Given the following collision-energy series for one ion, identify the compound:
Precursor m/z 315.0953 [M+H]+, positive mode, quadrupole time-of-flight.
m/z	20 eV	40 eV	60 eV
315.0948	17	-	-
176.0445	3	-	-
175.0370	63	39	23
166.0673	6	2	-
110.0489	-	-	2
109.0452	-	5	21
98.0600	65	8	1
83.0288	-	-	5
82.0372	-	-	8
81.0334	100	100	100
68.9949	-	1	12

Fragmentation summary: 175.0370 C8H6F3O+; 98.0600 C5H8NO+; 81.0334 C5H5O+; 68.9949 CF3+
Formula: C14H13F3N2O3
What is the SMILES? O=C(NCc1ccc(OC(F)(F)F)cc1)NCc1ccco1
